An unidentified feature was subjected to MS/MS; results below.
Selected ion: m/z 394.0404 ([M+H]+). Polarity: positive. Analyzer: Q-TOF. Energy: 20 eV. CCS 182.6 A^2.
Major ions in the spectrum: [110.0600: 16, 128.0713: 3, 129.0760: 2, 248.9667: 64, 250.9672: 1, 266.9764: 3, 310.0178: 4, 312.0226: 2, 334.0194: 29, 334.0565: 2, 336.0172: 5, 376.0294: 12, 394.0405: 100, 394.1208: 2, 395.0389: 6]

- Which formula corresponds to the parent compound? C16H16BrN3O4
- Predicted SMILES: O=C(O)CC1CN(C(=O)c2ccn(-c3cccc(Br)c3)n2)CCO1
- What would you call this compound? 2-{4-[1-(3-bromophenyl)-1H-pyrazole-3-carbonyl]morpholin-2-yl}acetic acid
